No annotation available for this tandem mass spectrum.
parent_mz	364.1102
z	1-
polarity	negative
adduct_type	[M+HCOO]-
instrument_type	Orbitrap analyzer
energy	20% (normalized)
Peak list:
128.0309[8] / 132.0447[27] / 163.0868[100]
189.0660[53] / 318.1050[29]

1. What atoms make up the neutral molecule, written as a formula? C16H15F2N3O2
2. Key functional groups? amide, urea, benzene ring, aryl fluoride
3. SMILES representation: CNC(=O)Cc1ccc(NC(=O)Nc2c(F)cccc2F)cc1
